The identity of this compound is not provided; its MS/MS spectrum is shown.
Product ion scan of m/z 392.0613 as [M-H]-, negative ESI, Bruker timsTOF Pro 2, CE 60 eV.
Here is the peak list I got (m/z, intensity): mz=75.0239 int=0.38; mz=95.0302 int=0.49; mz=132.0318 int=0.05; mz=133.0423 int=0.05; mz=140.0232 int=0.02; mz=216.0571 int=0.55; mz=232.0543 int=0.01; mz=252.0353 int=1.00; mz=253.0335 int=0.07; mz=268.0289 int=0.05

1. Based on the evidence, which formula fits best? C21H13ClFN3O2
2. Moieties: amide; benzene ring; aryl fluoride; aryl chloride
3. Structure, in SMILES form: O=C(Nc1cc(Cl)ccc1-c1nc2ccccc2[nH]c1=O)c1ccc(F)cc1
4. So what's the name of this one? N-[5-chloro-2-(3-oxo-3,4-dihydroquinoxalin-2-yl)phenyl]-4-fluorobenzamide
